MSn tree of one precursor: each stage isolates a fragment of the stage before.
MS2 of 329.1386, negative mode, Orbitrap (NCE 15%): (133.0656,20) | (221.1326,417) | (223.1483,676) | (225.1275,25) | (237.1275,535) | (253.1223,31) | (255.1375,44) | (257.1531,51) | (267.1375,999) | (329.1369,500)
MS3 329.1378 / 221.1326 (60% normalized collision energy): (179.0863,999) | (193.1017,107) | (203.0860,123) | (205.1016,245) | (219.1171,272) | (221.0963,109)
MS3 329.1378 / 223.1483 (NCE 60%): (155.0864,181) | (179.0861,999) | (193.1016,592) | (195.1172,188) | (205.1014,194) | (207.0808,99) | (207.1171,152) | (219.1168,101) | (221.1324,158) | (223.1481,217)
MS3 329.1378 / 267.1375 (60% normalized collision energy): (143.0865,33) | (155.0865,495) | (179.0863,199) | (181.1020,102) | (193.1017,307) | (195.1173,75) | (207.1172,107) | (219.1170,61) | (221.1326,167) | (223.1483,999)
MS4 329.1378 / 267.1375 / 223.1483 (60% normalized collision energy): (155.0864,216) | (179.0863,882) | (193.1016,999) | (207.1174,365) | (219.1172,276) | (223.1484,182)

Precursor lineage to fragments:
C19H21O5-, minus C2H4O5 gives C17H17-
C19H21O5-, minus C2H2O5 gives C17H19-
C19H21O5-, minus CH2O3 gives C18H19O2-, minus CO2 gives C17H19-
Question: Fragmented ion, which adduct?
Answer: [M-H]-
Question: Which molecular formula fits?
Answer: C19H22O5
Question: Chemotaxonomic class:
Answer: Terpene lactones
Question: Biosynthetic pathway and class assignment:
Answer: Terpenoids; Diterpenoids; Gibberellins
Question: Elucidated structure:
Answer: C=C1CC23CC1CCC2C1=CC2OC(=O)C(C)(C2O)C1C3C(=O)O
Question: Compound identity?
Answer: 13-Deoxy-Isogibberellic acid
Question: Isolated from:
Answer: Spinacia oleracea
